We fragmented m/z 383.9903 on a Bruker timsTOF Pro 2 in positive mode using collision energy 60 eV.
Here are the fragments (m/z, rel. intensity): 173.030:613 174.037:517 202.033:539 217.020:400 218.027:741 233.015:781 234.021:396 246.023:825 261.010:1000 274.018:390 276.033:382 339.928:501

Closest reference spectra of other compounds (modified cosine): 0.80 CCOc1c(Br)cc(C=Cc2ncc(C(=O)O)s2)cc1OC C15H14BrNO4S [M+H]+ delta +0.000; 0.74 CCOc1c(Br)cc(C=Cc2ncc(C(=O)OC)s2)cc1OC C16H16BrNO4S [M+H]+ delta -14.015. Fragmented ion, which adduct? [M+H]+. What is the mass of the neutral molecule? 382.9827. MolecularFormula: C15H14BrNO4S. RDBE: 9. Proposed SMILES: CCOc1cc(C=Cc2ncc(C(=O)O)s2)cc(Br)c1OC.
